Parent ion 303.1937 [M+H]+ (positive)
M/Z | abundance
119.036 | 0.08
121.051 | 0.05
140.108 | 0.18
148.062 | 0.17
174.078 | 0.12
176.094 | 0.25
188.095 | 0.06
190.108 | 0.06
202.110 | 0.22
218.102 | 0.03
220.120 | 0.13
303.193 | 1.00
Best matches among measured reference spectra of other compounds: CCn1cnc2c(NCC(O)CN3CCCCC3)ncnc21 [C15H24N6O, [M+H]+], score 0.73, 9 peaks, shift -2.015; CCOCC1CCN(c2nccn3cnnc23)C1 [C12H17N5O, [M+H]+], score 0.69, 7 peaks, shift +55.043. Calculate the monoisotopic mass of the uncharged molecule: 302.1855. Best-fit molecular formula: C15H22N6O. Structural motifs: tertiary amine; morpholine; imidazole; pyrimidine. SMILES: CCn1cnc2c(NCC3CN(C4CC4)CCO3)ncnc21. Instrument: Bruker timsTOF Pro 2. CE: 20/40/60 eV combined. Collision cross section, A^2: 174.1.
